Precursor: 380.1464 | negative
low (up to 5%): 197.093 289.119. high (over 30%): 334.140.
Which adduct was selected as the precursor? [M+HCOO]-. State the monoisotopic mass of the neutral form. 335.1481. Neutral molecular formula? C16H21N3O5. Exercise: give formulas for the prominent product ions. 334.140 C16H20N3O5-; 289.119 C15H17N2O4-; 197.093 C9H13N2O3-. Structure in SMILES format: CC(C(=O)Nc1ccc2c(c1)OCO2)N1CCCC(O)(C(N)=O)C1. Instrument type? Orbitrap ID-X. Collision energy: NCE 20%.
